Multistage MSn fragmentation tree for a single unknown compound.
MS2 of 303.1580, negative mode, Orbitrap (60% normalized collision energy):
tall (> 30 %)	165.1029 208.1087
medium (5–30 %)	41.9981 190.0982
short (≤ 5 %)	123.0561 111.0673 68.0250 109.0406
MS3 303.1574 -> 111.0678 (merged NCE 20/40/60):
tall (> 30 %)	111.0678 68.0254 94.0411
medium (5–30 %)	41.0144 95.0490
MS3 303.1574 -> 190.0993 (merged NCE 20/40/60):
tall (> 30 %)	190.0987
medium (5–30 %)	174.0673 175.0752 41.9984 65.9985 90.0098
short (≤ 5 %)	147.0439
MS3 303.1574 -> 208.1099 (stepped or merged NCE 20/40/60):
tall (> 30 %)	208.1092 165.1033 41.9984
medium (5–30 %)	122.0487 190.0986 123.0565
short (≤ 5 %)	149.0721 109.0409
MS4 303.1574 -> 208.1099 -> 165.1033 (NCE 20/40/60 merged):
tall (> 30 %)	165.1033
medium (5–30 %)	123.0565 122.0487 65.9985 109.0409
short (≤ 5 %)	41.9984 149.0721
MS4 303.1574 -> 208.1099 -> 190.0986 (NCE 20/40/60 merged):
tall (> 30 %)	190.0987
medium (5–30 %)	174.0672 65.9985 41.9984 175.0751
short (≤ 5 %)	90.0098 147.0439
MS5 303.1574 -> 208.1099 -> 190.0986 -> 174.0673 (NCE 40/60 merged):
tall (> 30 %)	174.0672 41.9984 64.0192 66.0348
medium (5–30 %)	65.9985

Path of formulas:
C14H19N6O2- -(C10H12N2O2)-> C4H7N4-
C14H19N6O2- -(C4H7N3O)-> C10H12N3O-
C14H19N6O2- -(C4H5N3)-> C10H14N3O2- -(CHNO)-> C9H13N2O-
C14H19N6O2- -(C4H5N3)-> C10H14N3O2- -(H2O)-> C10H12N3O- -(CH4)-> C9H8N3O-
What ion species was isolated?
[M-H]-
Suggest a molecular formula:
C14H20N6O2
Inferred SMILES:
Cc1nc(C(C)(C)C)[nH]c(=O)c1C(=O)NC(C)c1ncn[nH]1
